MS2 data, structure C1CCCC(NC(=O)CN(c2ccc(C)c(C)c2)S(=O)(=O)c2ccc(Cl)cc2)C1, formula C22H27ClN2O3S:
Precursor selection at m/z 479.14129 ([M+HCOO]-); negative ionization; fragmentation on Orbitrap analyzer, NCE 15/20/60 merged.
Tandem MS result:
DOMINANT at m/z 44.99784.
INTERMEDIATE at m/z 294.03742,433.13715 [C22H26ClN2O3S-].
